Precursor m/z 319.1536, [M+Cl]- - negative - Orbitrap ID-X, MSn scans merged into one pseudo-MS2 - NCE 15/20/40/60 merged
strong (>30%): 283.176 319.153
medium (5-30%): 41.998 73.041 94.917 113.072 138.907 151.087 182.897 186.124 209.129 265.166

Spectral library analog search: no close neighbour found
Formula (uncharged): C13H24N4O3
Which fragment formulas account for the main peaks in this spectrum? 283.176 C13H23N4O3-, 265.166 C13H21N4O2-, 151.087 C8H11N2O-, 73.041 C2H5N2O-, 41.998 CNO-
List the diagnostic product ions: 41.998 = cyanate
Substructures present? amide; secondary amine; pyrrolidine
Propose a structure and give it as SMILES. CC(C)CC(NC(=O)C1CCCN1)C(=O)NCC(N)=O
Identity: Melanostatin
Detected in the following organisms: Streptomyces clavifer
